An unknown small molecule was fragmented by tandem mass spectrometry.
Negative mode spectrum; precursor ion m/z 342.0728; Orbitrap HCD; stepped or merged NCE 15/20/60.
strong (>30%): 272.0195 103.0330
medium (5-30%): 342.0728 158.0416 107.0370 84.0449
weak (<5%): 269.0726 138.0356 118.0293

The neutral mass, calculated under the [M-H]- assumption, is 342.0728 + 1.0073 = 343.0801 Da.
Note: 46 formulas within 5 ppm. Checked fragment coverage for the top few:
C11H20Cl2FN5S +0.1 ppm, 89%
C14H15F2N3O3S -0.4 ppm, 100%
C10H22N3O4PS2 +3.3 ppm, 98%
C17H17N3OS2 -3.6 ppm, 99%
C11H16F3N3O4S -3.7 ppm, 99%
A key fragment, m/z 269.0726, matches C12H11F2N2O3- derived from C14H15F2N3O3S and has no counterpart in C17H17N3OS2.
Highest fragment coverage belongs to C14H15F2N3O3S, which deviates by -0.4 ppm and has RDBE 8.
Subformula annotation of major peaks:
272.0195 C11H8F2NO3S-, loss of C3H6N2
107.0370 C6H5NO-, loss of C8H9F2N2O2S
103.0330 C3H7N2S-, loss of C11H7F2NO3
84.0449 C4H6NO-, loss of C10H8F2N2O2S
Substructure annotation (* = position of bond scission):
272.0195 *SC(CC(=O)Nc1ccc(OC(F)F)cc1)C(*)=O
107.0370 *Nc1ccc(O*)cc1
103.0330 *SC(=NC)N(*)C
Answer: C14H15F2N3O3S, CN=C1SC(CC(=O)Nc2ccc(OC(F)F)cc2)C(=O)N1C
